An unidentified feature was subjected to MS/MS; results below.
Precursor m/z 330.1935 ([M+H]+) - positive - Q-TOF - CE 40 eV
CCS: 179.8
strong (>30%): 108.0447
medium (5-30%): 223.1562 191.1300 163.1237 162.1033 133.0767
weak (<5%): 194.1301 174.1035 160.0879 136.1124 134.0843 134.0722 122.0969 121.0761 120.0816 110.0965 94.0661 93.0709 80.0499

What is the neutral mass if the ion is [M+H]+? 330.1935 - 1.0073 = 329.1862 Da.
How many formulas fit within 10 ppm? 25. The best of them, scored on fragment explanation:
C14H24FN5O3 -0.3 ppm, 97%
C15H28N3O3P -1.8 ppm, 81%
C17H23N5O2 +3.2 ppm, 99%
C14H27N5O2S -7.1 ppm, 97%
Chosen: C17H23N5O2. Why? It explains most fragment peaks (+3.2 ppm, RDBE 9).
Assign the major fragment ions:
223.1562 C11H19N4O+, loss of C6H5NO
191.1300 C10H15N4+, loss of C7H9NO2
163.1237 C10H15N2+, loss of C7H9N3O2
162.1033 C9H12N3+, loss of C8H12N2O2
108.0447 C6H6NO+, loss of C11H18N4O
Formula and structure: C17H23N5O2; COCc1n[nH]c(C2CN(C(=O)c3cc[nH]c3C)CC2C2CC2)n1
